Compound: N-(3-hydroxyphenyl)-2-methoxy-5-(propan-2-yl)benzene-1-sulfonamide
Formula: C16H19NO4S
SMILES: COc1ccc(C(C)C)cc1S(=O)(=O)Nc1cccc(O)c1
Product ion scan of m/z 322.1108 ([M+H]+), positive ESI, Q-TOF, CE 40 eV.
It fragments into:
5-30%: 77.0380 [C6H5+]	80.0500 [C5H6N+]	90.0318	93.0698	96.0420	107.0493 [C7H7O+]	108.0447 [C6H6NO+]	108.0496	108.0568 [C7H8O+]	117.0683 [C9H9+]	119.0846 [C9H11+]	124.0362	124.0396
30-100%: 91.0549 [C7H7+]	109.0523 [C6H7NO+]
Ion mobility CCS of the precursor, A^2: 173.8
